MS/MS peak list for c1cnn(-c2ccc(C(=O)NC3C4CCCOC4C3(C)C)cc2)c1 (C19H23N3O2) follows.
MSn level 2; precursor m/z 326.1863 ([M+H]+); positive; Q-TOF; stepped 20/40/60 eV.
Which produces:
strong (>30%): 171.055 [C10H7N2O+]
medium (5-30%): 116.050 [C8H6N+] 143.061 [C9H7N2+] 326.187 [C19H24N3O2+]
weak (<5%): 89.039 [C7H5+] 117.046 142.053 [C9H6N2+]
